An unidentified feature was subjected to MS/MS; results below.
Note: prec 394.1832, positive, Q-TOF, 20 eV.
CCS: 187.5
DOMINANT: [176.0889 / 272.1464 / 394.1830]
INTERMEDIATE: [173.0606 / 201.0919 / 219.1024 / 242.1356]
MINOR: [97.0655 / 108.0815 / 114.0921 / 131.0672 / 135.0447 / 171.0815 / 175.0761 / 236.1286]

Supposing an [M+H]+ ion, M works out to 394.1832 - 1.0073 = 393.1759 Da.
Formula: C21H25F2NO4, +1.9 ppm, RDBE 9 (one of 85 candidates at 10 ppm).
Peak-by-peak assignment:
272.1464 C14H20F2NO2+, loss of C7H6O2
242.1356 C13H18F2NO+, loss of C8H8O3
236.1286 C13H18NO3+, loss of C8H8F2O
176.0889 C8H12F2NO+, loss of C13H14O3
131.0672 C7H9F2+, loss of C14H17NO4
114.0921 C6H12NO+, loss of C15H14F2O3
97.0655 C6H9O+, loss of C15H17F2NO3
Verdict: O=C(NCC1(c2ccc3c(c2)OCO3)CCOCC1)C1CCCC2C1C2(F)F (formula C21H25F2NO4).
